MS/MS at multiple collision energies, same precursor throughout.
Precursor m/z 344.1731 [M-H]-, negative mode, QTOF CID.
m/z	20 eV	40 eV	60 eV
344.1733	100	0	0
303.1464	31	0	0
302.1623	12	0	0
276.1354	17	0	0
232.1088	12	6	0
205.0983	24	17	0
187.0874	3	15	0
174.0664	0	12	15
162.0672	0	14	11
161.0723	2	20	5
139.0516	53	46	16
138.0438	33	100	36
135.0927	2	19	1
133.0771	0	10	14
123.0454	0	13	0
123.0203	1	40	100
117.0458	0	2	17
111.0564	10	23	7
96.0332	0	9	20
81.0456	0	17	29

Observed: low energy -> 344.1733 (C17H22N5O3-) base peak; high energy -> 123.0203 (C5H3N2O2-) base peak.
Main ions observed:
303.1464 C15H19N4O3-, 302.1623 C15H20N5O2-, 232.1088 C12H14N3O2-, 205.0983 C11H13N2O2-, 187.0874 C11H11N2O-, 174.0664 C9H8N3O-, 162.0672 C8H8N3O-, 161.0723 C9H9N2O-
Formula:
C17H23N5O3
Best-matching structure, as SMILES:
CCN1C(=O)CCC(C(=O)Nc2c(C)noc2C)C1c1ccnn1C
